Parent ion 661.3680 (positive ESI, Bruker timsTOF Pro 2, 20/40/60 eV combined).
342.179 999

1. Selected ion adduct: [2M+Na]+
2. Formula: C17H25N3O3
